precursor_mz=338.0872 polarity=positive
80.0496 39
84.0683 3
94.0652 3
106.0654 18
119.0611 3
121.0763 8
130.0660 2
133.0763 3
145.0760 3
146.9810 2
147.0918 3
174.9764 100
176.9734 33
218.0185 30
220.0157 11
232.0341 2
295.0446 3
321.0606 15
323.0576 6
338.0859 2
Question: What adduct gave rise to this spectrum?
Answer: [M+H]+
Question: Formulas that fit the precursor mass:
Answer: C11H20ClN5OS2 (+0.4 ppm), C16H14ClF2N3O (+1.7 ppm), C11H20ClF3NO3P (-6.6 ppm), C11H11N7O6 (+8.4 ppm); 81 CHNOPSFCl formulas within 10 ppm
Question: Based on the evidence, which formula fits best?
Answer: C16H14ClF2N3O
Question: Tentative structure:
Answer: O=C(c1cc(F)c(Cl)cc1F)N1CCNC(c2cccnc2)C1
Question: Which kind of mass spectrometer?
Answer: Bruker timsTOF Pro 2
Question: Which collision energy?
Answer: 40 eV
Question: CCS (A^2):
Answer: 174.8
